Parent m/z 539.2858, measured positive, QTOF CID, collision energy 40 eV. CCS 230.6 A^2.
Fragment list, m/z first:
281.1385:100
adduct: [2M+Na]+
formula: C14H18N4O
